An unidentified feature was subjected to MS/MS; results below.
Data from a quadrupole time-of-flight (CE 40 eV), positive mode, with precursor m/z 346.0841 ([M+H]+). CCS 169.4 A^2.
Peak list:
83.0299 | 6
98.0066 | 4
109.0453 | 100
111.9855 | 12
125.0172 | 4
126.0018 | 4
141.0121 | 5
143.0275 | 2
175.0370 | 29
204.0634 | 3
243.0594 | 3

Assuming [M+H]+, subtracting the adduct gives 346.0841 - 1.0073 = 345.0768 Da for the neutral.
Of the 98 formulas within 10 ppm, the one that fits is C14H14F3N3O2S (+2.7 ppm, RDBE 8).
Observed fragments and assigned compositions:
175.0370 C8H6F3O+, loss of C6H9N3OS
141.0121 C5H5N2OS+, loss of C9H10F3NO
125.0172 C5H5N2S+, loss of C9H10F3NO2
111.9855 C4H2NOS+, loss of C10H13F3N2O
What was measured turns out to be O=C(c1csc(CN)n1)N(C)Cc1ccccc1OC(F)(F)F, i.e. C14H14F3N3O2S.
